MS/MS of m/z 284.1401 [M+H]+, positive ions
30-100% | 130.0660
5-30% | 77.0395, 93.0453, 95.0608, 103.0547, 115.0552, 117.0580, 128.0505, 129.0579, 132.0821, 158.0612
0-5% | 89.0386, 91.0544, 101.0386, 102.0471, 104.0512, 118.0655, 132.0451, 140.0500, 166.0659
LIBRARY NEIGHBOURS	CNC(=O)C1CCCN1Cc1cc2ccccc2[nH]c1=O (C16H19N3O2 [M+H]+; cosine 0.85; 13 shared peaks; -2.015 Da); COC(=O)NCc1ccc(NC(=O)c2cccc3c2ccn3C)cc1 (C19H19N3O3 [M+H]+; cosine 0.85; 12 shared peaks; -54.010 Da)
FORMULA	C16H17N3O2
SMILES	COC1Cc2ccccc2N(C(=O)c2ccc(C)nn2)C1
INSTRUMENT	Bruker timsTOF Pro 2
COLLISION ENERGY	60 eV
CCS	159.4
